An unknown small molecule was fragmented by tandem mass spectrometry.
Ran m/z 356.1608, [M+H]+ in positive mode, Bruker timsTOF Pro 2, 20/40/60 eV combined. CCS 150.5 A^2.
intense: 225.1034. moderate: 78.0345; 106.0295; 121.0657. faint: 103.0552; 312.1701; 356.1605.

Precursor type [M+H]+; M(neutral) = 356.1608 - 1.0073 = 355.1535 Da.
Elemental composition C19H21N3O4 (+0.9 ppm, RDBE 11), picked from 61 formulas within 10 ppm.
Identify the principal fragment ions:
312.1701 C18H22N3O2+, loss of carbon dioxide (CO2)
225.1034 C14H13N2O+, loss of C5H9NO3
106.0295 C6H4NO+, loss of C13H18N2O3
78.0345 C5H4N+, loss of C14H18N2O4
Substructure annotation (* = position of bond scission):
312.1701 *C(C)(C)C(=O)NC(C)c1ccc(NC(=O)c2ccncc2)cc1
225.1034 *C(C)c1ccc(NC(=O)c2ccncc2)cc1
106.0295 *C(=O)c1ccncc1
78.0345 *c1ccncc1
The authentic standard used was 2,2-dimethyl-2-({1-[4-(pyridine-4-amido)phenyl]ethyl}carbamoyl)acetic acid, C19H21N3O4, SMILES C(=O)(NC(C)c1ccc(NC(=O)c2ccncc2)cc1)C(C)(C)C(=O)O.
Stereochemistry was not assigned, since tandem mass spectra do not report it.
